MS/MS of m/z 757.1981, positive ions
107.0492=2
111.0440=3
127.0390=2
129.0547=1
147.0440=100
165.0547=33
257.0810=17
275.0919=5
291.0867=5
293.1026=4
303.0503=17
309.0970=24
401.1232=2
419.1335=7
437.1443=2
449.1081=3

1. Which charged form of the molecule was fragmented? [M+H]+
2. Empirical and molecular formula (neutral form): C36H36O18
3. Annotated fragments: 419.1335 C21H23O9+; 309.0970 C15H17O7+; 303.0503 C15H11O7+; 291.0867 C15H15O6+; 275.0919 C15H15O5+; 257.0810 C15H13O4+; 165.0547 C9H9O3+; 147.0440 C9H7O2+
4. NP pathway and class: Shikimates and Phenylpropanoids > Flavonoids
5. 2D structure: CC1OC(Oc2c(-c3ccc(O)c(O)c3)oc3cc(O)cc(O)c3c2=O)C(OC2OC(COC(=O)C=Cc3ccc(O)cc3)C(O)C(O)C2O)C(O)C1O
6. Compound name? Quercetin 3-O-[2''-O-(6'''-O-p-coumaroyl)-b-D-glucopyranosyl]-a-L-rhamnopyranoside
7. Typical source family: Ginkgoaceae
8. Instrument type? Orbitrap ID-X
9. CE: 15% (normalized)
